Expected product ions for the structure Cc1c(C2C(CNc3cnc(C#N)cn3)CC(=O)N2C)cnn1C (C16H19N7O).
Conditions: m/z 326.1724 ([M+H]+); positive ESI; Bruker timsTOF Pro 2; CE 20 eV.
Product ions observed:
m/z = 109.0754; 110.0605; 135.0922; 147.0900; 149.1075; 175.0871; 194.1290; 206.1290; 207.1368; 230.1011; 230.1057; 231.1103
abundance = 32; 206; 138; 20; 41; 112; 869; 1000; 25; 26; 26; 23
ion = C6H9N2+; C6H8NO+; C8H11N2+; C9H11N2+; C9H13N2+; C10H11N2O+; C10H16N3O+; C11H16N3O+; -; C11H12N5O+; -; C11H13N5O+
